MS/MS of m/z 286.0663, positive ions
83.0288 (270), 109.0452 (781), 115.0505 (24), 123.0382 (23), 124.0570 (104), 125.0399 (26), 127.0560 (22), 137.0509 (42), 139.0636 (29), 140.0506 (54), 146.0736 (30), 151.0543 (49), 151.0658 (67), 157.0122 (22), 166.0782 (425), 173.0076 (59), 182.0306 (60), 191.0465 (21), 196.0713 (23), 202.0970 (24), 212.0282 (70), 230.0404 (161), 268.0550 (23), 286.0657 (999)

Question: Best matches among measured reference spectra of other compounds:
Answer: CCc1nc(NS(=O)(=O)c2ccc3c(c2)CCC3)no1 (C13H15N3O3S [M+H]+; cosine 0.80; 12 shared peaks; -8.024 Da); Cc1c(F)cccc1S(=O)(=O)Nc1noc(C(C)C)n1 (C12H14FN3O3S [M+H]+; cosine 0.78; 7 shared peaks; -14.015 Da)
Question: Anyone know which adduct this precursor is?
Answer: [M+H]+
Question: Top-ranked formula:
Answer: C11H12FN3O3S
Question: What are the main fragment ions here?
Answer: 230.0404 C8H9FN3O2S+; 173.0076 C7H6FO2S+; 109.0452 C7H6F+
Question: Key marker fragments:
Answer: 109.0452 = fluorobenzyl
Question: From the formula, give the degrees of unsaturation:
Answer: 7
Question: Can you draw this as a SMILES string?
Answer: Cc1cc(F)cc(S(=O)(=O)Nc2noc(CC)n2)c1
Question: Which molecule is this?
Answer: N-(5-ethyl-1,2,4-oxadiazol-3-yl)-3-fluoro-5-methylbenzene-1-sulfonamide
Question: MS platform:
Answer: Bruker timsTOF Pro 2
Question: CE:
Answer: stepped 20/40/60 eV
